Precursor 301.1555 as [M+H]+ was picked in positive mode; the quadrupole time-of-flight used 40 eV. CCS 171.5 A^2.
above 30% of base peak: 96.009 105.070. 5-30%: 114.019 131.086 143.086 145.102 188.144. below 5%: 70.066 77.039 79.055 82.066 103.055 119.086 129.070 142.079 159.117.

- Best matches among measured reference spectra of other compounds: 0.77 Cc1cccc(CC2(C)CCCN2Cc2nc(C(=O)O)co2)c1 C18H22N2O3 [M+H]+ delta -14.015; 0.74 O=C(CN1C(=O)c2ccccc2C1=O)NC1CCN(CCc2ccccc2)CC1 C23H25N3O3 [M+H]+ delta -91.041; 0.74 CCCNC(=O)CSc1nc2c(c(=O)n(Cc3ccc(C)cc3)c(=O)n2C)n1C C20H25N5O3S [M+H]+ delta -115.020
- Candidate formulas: C17H20N2O3 (+2.8 ppm), C9H24N4O5S (+4.9 ppm), C11H21N6O2P (+6.2 ppm), C10H17FN8O2 (+7.9 ppm), C12H18F2N6O (-9.3 ppm); 31 CHNOPSFCl formulas within 10 ppm
- Identify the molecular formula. C17H20N2O3
- What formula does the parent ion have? C17H21N2O3+
- Output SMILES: C1CCC(c2ccc(C)cc2)N(Cc2nc(C(=O)O)co2)C1
